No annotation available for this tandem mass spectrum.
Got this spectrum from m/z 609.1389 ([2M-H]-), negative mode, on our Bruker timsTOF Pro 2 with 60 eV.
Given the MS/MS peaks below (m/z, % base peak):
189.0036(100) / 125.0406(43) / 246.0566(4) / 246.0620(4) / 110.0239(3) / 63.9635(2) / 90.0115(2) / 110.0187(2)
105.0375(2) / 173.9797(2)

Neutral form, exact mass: 305.0733. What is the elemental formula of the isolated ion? C24H31F2N2O10S2-. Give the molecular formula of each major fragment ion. 125.0406 C7H6FO-. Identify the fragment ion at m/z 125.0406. C7H6FO-. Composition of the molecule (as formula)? C12H16FNO5S. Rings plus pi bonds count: 5. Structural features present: carboxylic acid, methoxy, sulfonamide, benzene ring, aryl fluoride. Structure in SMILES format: CCCN(CC(=O)O)S(=O)(=O)c1ccc(OC)c(F)c1. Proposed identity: 2-(N-propyl-3-fluoro-4-methoxybenzenesulfonamido)acetic acid.
